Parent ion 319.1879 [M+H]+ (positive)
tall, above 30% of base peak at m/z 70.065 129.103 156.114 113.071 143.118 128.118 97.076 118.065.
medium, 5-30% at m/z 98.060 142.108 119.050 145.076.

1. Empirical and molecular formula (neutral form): C15H22N6O2
2. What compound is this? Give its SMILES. O=C(Cn1nnc(-c2ccc(C)cc2)n1)N(C)CC(O)CNC
3. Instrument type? Bruker timsTOF Pro 2
4. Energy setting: 40 eV
5. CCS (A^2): 180.4
